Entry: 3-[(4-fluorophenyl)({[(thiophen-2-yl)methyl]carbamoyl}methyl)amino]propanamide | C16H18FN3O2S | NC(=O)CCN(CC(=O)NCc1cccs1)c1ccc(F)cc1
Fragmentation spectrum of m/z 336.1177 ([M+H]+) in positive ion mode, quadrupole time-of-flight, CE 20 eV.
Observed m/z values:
<pre>
97.011 | 100%
124.056 | 2%
178.067 | 5%
179.064 | 3%
195.093 | 52%
206.062 | 8%
221.072 | 3%
265.082 | 4%
277.081 | 71%
291.097 | 3%
336.118 | 17%
</pre>
